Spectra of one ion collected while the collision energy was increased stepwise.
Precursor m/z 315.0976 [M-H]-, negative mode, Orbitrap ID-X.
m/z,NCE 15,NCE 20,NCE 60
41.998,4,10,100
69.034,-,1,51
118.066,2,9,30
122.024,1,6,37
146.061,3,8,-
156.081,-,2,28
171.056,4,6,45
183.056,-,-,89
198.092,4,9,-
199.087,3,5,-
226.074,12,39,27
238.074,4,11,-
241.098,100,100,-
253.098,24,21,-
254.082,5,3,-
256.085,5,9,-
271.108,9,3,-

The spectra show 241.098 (C14H13N2O2-) as the strongest signal at low energy, with 41.998 (CNO-) taking its place at high energy.
Formula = C16H16N2O5
Smiles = CC(NC(=O)c1noc2c1COCC2)(C(=O)O)c1ccccc1
